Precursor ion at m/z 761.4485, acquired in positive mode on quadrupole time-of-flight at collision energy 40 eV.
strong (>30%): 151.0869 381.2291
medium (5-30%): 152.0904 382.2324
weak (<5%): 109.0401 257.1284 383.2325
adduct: [2M+H]+
formula: C22H28N4O2
smiles: COc1ccc2[nH]cc(C3CCN(C(=O)c4cnn(C(C)C)c4C)CC3)c2c1
